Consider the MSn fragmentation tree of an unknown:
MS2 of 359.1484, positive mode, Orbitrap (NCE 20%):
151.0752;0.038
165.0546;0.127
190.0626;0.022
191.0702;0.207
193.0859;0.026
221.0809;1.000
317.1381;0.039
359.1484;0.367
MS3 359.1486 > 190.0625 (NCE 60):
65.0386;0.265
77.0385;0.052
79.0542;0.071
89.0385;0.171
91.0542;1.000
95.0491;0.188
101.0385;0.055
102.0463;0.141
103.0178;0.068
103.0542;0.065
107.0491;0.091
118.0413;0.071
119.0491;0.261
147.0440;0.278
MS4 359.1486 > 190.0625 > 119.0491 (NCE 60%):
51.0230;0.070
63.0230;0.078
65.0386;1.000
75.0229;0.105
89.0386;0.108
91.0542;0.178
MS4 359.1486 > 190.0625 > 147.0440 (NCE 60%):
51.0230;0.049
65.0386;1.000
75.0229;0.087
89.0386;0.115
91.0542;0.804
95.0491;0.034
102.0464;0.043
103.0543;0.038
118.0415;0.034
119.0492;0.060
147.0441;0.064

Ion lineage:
C20H23O6+ -(C9H13O3)-> C11H10O3+ -(C3H3O2)-> C8H7O+
C20H23O6+ -(C9H13O3)-> C11H10O3+ -(C2H3O)-> C9H7O2+
Adduct: [M+H]+
Formula: C20H22O6
Smiles: COc1ccc(C(=O)C=Cc2cc(OC)c(OC)c(OC)c2)cc1OC
Name: MD2-IN-1
